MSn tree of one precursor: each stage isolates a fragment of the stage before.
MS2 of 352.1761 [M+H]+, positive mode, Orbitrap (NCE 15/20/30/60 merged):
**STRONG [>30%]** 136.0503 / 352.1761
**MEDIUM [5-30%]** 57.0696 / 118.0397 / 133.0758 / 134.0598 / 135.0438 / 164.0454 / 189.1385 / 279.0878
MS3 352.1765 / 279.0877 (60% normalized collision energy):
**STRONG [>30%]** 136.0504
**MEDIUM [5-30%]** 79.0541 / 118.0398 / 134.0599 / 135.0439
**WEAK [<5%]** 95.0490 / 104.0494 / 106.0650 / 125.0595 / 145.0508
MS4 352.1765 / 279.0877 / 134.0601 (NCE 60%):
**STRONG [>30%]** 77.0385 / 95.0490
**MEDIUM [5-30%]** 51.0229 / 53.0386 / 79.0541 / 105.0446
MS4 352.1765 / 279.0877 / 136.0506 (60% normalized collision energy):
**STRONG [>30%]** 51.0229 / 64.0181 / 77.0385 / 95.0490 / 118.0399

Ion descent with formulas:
C19H22N5O2+, minus C4H11N gives C15H11N4O2+, minus C7H3N3O gives C8H8NO+
1. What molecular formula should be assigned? C19H21N5O2
2. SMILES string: Cc1cc(C(=O)NCC(C)C)ccc1NC(=O)c1ccc2[nH]ncc2n1
3. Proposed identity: N-{2-methyl-4-[(2-methylpropyl)carbamoyl]phenyl}-1H-pyrazolo[4,3-b]pyridine-5-carboxamide
